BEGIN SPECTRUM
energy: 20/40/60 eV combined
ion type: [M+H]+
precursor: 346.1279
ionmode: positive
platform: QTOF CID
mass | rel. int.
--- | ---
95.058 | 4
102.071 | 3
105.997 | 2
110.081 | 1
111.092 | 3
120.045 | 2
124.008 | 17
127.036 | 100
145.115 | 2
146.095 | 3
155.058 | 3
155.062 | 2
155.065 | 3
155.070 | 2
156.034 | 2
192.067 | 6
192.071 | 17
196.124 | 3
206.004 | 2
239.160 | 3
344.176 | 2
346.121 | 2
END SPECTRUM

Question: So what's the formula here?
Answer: C16H21F2NO3S
Question: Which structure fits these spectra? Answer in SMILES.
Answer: c1cc(F)cc(C(CC)NC(=O)CS(=O)(=O)C2CCCC2)c1F
